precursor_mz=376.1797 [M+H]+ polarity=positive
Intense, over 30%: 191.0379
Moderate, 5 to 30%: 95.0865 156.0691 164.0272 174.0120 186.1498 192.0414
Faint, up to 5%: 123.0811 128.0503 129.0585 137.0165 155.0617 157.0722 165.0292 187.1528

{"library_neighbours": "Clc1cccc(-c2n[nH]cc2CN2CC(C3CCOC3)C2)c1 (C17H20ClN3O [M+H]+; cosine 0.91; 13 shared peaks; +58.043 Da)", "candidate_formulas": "C20H26ClN3O2 (+2.8 ppm), C14H28ClF2N3O4 (-3.2 ppm), C10H30ClN9S2 (-8.0 ppm); 71 CHNOPSFCl formulas within 10 ppm", "formula": "C20H26ClN3O2", "groups": "carboxylic acid, tertiary amine, benzene ring, pyrazole, aryl chloride", "smiles": "CCN(Cc1c[nH]nc1-c1cccc(Cl)c1)CC1CCC(C(=O)O)CC1", "instrument": "Bruker timsTOF Pro 2", "collision_energy": "40 eV", "ccs": "188.7"}
